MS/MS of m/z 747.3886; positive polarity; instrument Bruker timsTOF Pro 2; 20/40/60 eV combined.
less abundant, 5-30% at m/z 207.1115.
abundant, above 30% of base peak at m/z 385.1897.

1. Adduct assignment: [2M+Na]+
2. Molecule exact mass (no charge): 362.1994
3. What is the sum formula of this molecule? C23H26N2O2
4. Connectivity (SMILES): O=C(C)NCCCC(=O)NCC1CC2c3ccccc3C1c1ccccc12
5. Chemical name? 4-acetamido-N-({tetracyclo[6.6.2.0^{2,7}.0^{9,14}]hexadeca-2,4,6,9,11,13-hexaen-15-yl}methyl)butanamide
